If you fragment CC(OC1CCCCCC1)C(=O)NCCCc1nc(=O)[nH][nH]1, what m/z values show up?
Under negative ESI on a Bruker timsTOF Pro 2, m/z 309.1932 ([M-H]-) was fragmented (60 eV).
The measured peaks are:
141.0779,100 = C5H9N4O-
111.0818,72 = C7H11O-
88.0406,28 = C3H6NO2-
124.0520,22 = C5H6N3O-
97.0289,17 = C5H5O2-
110.0354,15 = C4H4N3O-
83.0492,11 = C5H7O-
83.0622,9
81.0339,7 = C5H5O-
113.0958,5 = C7H13O-
98.0627,4 = C5H8NO-
70.0285,2 = C3H4NO-
112.0780,2 = C6H10NO-
CCS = 175.8
